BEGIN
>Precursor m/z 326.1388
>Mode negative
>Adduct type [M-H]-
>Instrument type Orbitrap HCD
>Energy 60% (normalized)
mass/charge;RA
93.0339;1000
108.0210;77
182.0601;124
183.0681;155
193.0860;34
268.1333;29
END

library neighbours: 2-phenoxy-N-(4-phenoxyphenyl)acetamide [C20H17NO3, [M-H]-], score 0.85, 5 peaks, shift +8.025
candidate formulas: C14H30ClNOS2 (+1.0 ppm), C12H18FN7O3 (+1.7 ppm), C19H21NO4 (-3.0 ppm), C13H26ClNO6 (+3.7 ppm); 19 CHNOPSFCl formulas within 5 ppm
formula: C19H21NO4
smiles: O=C(COc1ccccc1)Nc1cccc(OCC2CCCO2)c1
